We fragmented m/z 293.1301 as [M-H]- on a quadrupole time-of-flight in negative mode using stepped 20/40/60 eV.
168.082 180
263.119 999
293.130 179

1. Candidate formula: C18H18N2O2
2. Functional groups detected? amide; benzene ring; pyridine
3. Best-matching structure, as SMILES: Cc1cccc(-c2cncc(C(=O)NC3C4COCC43)c2)c1
4. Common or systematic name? 5-(3-methylphenyl)-N-[(1R,5S,6R)-3-oxabicyclo[3.1.0]hexan-6-yl]pyridine-3-carboxamide
